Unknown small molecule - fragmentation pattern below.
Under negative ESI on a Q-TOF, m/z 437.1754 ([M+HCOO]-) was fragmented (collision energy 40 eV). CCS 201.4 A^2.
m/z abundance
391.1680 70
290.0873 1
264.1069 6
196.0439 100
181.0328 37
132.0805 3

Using [M+HCOO]-, the arithmetic 437.1754 - 44.9982 gives 392.1772 Da for M.
Taking C20H28N2O4S from the 104 candidates at 10 ppm (+0.6 ppm error, RDBE 8).
Candidate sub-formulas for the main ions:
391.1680 C20H27N2O4S-, loss of formic acid from the adduct (CH2O2)
264.1069 C14H18NO2S-, loss of C7H11NO4
196.0439 C9H10NO2S-, loss of C12H19NO4
181.0328 C9H9O2S-, loss of C12H20N2O4
132.0805 C9H10N-, loss of C12H19NO6S
Interpreted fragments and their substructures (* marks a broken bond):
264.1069 *C1CCN(S(=O)(=O)c2ccc3c(c2)CCC3)CC1
196.0439 *N(*)S(=O)(=O)c1ccc2c(c1)CCC2
181.0328 *S(=O)(=O)c1ccc2c(c1)CCC2
These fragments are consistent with 1-(2,3-dihydro-1H-indene-5-sulfonyl)-N-[(oxolan-3-yl)methyl]piperidine-4-carboxamide, C20H28N2O4S (O=C(NCC1CCOC1)C1CCN(S(=O)(=O)c2ccc3c(c2)CCC3)CC1).
